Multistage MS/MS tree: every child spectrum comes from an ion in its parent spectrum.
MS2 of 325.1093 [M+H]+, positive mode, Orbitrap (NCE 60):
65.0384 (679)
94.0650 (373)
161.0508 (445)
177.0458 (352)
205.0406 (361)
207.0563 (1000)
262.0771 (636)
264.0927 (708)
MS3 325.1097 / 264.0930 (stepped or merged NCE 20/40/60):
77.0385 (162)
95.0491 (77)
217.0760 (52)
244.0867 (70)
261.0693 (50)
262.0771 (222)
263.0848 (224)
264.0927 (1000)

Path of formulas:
C17H14FN4O2+, minus CH3NO2 gives C16H11FN3+
Question: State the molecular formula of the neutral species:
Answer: C17H13FN4O2
Question: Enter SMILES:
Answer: O=C(O)c1ccccc1Nc1nc(Nc2ccccc2)ncc1F
